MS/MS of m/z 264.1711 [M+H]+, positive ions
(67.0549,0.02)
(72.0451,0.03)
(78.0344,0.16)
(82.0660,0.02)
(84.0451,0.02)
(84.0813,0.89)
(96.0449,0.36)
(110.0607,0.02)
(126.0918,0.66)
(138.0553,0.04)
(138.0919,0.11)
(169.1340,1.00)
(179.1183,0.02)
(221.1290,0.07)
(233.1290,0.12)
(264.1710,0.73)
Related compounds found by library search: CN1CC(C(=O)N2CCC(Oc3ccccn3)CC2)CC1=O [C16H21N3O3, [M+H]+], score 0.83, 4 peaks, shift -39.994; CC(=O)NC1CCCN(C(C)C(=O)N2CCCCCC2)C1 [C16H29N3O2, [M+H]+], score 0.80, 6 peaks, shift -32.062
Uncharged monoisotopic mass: 263.1634
Which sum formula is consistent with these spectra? C14H21N3O2
What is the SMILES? CNCCC(=O)N1CCC(Oc2ccccn2)CC1
Instrument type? Bruker timsTOF Pro 2
CE: stepped 20/40/60 eV
Collision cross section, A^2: 155.7
